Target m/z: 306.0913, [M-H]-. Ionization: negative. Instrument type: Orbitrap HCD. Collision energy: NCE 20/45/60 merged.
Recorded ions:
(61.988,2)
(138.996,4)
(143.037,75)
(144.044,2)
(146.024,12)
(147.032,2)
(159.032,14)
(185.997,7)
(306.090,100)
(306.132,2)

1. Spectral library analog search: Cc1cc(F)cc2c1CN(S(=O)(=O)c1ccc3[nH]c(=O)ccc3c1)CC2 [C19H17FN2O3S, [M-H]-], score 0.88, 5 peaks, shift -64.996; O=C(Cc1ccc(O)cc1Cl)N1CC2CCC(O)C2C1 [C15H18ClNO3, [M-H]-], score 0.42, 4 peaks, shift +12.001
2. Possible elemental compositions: C13H19ClFNO4 (-0.3 ppm), C12H19F2N3S2 (-0.9 ppm), C15H10FN7 (+1.3 ppm), C14H17N3O3S (-1.6 ppm), C7H20ClFN5O3P (+3.1 ppm); 25 CHNOPSFCl formulas within 5 ppm
3. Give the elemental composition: C14H17N3O3S
4. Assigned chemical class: Isoquinolines and derivatives / Isoquinolones and derivatives
5. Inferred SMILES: O=c1[nH]ccc2c(S(=O)(=O)N3CCCNCC3)cccc12
6. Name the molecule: Hydroxyfasudil
